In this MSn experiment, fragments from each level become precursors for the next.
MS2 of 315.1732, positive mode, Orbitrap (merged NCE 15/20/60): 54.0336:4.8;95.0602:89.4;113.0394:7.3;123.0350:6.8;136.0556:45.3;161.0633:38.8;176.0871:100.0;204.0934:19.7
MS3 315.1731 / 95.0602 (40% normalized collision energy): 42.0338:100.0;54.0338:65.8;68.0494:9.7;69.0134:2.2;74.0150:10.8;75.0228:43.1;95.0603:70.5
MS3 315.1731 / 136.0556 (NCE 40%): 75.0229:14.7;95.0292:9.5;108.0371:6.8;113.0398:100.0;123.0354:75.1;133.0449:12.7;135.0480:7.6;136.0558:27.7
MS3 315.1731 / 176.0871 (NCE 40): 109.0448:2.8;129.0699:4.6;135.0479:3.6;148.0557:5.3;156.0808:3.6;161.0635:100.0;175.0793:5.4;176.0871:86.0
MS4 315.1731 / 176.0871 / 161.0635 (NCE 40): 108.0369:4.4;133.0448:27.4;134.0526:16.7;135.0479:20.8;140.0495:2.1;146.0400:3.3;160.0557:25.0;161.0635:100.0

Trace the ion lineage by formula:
C16H20FN6+, minus C11H13FN4 gives C5H7N2+
adduct: [M+H]+
formula: C16H19FN6
smiles: C(NC(C)c1nnn(-c2ccc(F)cc2)c1C)c1cnn(C)c1
